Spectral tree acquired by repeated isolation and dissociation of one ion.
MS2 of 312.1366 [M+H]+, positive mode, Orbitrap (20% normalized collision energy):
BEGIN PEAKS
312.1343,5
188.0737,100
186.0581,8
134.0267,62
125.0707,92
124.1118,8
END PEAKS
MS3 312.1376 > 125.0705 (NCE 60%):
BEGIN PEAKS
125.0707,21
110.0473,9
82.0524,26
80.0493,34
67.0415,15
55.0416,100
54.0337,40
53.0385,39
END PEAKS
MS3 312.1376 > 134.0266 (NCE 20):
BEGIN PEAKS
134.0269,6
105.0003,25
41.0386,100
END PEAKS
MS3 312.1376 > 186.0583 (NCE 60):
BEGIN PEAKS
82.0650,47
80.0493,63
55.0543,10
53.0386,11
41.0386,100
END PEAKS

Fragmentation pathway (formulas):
C14H22N3O3S+ -(C8H13NO2S)-> C6H9N2O+
C14H22N3O3S+ -(C10H14N2O)-> C4H8NO2S+
C14H22N3O3S+ -(C6H10N2O)-> C8H12NO2S+
Formula: C14H21N3O3S
Smiles: CCc1cnc(OC2CCN(S(=O)(=O)C3CC3)CC2)nc1
